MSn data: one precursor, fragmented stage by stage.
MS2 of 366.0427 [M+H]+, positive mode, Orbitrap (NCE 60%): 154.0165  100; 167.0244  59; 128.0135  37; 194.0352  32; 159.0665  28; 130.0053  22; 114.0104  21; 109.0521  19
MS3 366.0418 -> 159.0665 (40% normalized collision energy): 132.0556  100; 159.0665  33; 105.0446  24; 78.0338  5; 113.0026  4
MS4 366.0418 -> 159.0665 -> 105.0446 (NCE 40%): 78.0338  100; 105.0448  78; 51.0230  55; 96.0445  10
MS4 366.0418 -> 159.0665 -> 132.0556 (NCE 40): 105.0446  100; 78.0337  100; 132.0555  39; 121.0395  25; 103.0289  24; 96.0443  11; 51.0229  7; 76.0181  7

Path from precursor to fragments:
C14H13ClN5O3S+ -(C6H6ClNO3S)-> C8H7N4+ -(C2H2N2)-> C6H5N2+
C14H13ClN5O3S+ -(C6H6ClNO3S)-> C8H7N4+ -(CHN)-> C7H6N3+
formula: C14H12ClN5O3S
smiles: COc1cncc(S(=O)(=O)Nc2ccn(-c3ncccc3Cl)n2)c1
